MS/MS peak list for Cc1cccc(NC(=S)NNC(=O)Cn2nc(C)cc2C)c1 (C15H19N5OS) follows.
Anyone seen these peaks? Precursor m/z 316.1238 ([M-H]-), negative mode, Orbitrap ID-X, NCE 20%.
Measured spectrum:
# mass/charge | RA | label
95.0608 | 0.16 | C5H7N2-
131.0608 | 0.20 | 
163.0327 | 0.03 | C8H7N2S-
167.0929 | 1.00 | C7H11N4O-
209.0494 | 0.03 | C8H9N4OS-
282.1350 | 0.84 | 
316.1225 | 0.17 | C15H18N5OS-
